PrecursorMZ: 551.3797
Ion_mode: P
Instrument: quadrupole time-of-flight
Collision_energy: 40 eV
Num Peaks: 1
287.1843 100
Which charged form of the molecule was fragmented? [2M+Na]+. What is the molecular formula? C14H24N4O. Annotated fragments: 287.1843 C14H24N4NaO+.
